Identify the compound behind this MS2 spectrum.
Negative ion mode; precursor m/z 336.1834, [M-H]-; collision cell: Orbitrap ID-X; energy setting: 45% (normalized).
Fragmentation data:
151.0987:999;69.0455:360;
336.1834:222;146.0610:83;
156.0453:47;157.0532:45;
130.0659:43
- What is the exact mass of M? 337.1903
- Which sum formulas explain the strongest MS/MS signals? 157.0532 C10H7NO-, 156.0453 C10H6NO-, 151.0987 C7H11N4-, 130.0659 C9H8N-
- Give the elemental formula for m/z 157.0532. C10H7NO-
- Product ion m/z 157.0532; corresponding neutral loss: C9H15N4
- Molecular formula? C19H23N5O
- Putative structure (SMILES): CCn1cnnc1C1CCCCN1C(=O)Cc1c[nH]c2ccccc12
- Annotated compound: 1-[2-(4-ETHYL-4H-1,2,4-TRIAZOL-3-YL)PIPERIDIN-1-YL]-2-(1H-INDOL-3-YL)ETHAN-1-ONE
